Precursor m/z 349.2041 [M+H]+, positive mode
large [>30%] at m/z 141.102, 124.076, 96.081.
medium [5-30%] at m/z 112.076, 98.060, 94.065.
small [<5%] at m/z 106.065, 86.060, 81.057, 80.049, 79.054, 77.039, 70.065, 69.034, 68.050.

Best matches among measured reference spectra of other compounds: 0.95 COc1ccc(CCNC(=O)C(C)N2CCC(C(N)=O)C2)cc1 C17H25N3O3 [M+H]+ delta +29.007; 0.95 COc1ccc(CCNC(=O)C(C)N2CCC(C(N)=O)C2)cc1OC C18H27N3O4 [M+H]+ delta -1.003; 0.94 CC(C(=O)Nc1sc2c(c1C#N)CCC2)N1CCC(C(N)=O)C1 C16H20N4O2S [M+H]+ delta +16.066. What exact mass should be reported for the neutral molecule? 348.1962. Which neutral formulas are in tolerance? C17H32O5S (-0.6 ppm), C10H27ClF2N8O (+1.1 ppm), C18H25FN4O2 (+1.9 ppm), C16H30FN2O3P (-2.8 ppm), C15H29ClF4N2 (+3.7 ppm); 35 CHNOPSFCl formulas within 10 ppm. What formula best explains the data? C18H25FN4O2. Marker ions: 70.065 = pyrrolinium (proline/pyrrolidine immonium). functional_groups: amide; tertiary amine; aniline nitrogen; benzene ring; piperazine; pyrrolidine; aryl fluoride. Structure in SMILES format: CC(C(=O)N1CCN(c2ccc(F)cc2)CC1)N1CCC(C(N)=O)C1. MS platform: Bruker timsTOF Pro 2. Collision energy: 60 eV. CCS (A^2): 189.1.
